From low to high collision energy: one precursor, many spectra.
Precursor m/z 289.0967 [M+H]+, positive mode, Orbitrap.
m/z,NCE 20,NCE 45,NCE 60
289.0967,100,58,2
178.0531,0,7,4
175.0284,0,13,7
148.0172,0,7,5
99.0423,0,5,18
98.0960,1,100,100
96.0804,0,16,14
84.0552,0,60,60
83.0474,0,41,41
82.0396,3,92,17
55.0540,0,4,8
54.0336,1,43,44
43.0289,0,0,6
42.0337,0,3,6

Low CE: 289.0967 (C10H17N4O4S+) most intense. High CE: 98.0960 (C6H12N+) most intense.
Fragments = 175.0284 C4H7N4O2S+, 98.0960 C6H12N+, 96.0804 C6H10N+, 84.0552 C3H6N3+, 83.0474 C3H5N3+, 82.0396 C3H4N3+, 54.0336 C3H4N+
Formula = C10H16N4O4S
Smiles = O=C(O)C1N(S(=O)(=O)c2cnnn2C)CCC1(C)C
